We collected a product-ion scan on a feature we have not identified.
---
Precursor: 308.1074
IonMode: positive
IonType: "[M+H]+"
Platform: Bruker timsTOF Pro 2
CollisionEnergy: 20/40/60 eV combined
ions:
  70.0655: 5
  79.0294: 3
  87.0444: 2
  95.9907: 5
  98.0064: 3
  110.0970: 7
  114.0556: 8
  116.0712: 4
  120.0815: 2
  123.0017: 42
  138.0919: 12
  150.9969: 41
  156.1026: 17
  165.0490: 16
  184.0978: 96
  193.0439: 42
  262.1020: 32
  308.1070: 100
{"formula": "C14H17N3O3S", "smiles": "O=C(O)C1CCCN1CCCc1nc(-c2cccs2)no1"}
